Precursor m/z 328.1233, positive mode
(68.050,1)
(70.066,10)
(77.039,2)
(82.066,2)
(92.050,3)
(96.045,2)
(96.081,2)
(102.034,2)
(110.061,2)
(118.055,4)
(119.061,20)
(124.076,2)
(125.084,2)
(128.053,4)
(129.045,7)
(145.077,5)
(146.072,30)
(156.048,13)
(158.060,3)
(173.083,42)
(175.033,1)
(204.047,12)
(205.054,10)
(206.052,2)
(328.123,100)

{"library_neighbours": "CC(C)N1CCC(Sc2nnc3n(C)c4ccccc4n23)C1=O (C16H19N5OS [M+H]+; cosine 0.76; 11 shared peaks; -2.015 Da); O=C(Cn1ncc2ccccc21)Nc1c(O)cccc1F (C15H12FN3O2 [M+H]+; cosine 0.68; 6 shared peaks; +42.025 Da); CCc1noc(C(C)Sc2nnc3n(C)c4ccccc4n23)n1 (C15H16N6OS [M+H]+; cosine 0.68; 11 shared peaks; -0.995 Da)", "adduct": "[M+H]+", "formula": "C16H17N5OS", "fragments": "205.054 C9H9N4S+; 173.083 C9H9N4+; 156.048 C7H10NOS+", "smiles": "Cn1c2ccccc2n2c(SC3CCN(C4CC4)C3=O)nnc12", "instrument": "Bruker timsTOF Pro 2", "collision_energy": "20/40/60 eV combined", "ccs": "174.7"}
